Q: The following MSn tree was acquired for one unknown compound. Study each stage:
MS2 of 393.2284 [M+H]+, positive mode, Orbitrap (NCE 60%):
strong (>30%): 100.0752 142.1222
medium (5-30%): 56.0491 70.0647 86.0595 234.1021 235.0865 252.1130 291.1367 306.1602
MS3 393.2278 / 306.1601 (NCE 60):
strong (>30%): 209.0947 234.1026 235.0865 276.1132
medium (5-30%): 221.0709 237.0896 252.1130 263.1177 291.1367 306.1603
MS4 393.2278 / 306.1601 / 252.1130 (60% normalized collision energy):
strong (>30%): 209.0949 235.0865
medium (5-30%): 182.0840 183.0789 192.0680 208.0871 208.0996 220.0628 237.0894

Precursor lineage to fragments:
C23H29N4O2+, minus C4H9NO gives C19H20N3O+, minus C4H6 gives C15H14N3O+
Q: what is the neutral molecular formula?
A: C23H28N4O2
Q: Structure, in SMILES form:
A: CCC(CN1CCOCC1)Nc1nc(-c2ccc(OC)cc2)nc2ccccc12
Q: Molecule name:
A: 2-(4-METHOXYPHENYL)-N-[1-(MORPHOLIN-4-YL)BUTAN-2-YL]QUINAZOLIN-4-AMINE
